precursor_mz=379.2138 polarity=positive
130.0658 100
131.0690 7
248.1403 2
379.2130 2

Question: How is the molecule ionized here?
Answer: [M+H]+
Question: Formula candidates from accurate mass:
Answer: C19H27FN4O3 (-0.5 ppm), C22H26N4O2 (+2.5 ppm), C22H34OS2 (+3.7 ppm), C19H30ClF3N2 (+4.1 ppm), C19H32F2O3S (+6.6 ppm); 50 CHNOPSFCl formulas within 10 ppm
Question: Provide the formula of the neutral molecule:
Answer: C22H26N4O2
Question: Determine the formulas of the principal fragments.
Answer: 130.0658 C9H8N+
Question: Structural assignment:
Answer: c1cc2[nH]ccc2cc1CN(CC)CC(=O)Nc1cccc(C(=O)N(C)C)c1
Question: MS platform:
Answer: Bruker timsTOF Pro 2
Question: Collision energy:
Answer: 20 eV
Question: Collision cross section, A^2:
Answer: 188.7
